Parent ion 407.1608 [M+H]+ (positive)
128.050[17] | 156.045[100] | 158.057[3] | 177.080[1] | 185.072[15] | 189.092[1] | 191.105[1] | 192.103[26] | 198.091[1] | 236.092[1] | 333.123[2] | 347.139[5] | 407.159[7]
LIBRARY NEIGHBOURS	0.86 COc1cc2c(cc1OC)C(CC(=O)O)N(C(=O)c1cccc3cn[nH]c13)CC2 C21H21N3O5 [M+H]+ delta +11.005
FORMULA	C23H22N2O5
NEUTRAL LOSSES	C2H4O2 (acetic acid) to 347.139
RDBE	14
SMILES	COc1cc2c(cc1OC)C(CC(=O)O)N(C(=O)c1cncc3ccccc13)CC2
INSTRUMENT	Bruker timsTOF Pro 2
COLLISION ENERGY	40 eV
CCS	196.4
